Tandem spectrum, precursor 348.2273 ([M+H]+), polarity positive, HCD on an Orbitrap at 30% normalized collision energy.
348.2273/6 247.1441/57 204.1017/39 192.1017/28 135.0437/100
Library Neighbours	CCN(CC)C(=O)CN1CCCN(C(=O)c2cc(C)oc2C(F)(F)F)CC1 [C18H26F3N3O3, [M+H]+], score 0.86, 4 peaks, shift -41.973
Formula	C19H29N3O3
Diagnostic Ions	135.0437 = methylenedioxybenzyl or methoxybenzoyl
Groups	amide; methoxy; tertiary amine; benzene ring
Smiles	CCN(CC)C(=O)CN1CCCN(C(=O)c2ccccc2OC)CC1
